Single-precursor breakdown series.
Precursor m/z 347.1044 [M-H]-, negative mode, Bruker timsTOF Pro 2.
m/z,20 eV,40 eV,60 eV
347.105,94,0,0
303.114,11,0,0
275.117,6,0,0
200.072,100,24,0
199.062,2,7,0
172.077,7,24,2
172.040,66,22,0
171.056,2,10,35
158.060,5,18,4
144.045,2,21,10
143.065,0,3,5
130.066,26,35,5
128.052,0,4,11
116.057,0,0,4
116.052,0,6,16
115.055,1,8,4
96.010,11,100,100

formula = C20H16N2O4
smiles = O=C(O)C1Cc2ccccc2CN1C(=O)c1cc(-c2ccccc2)no1
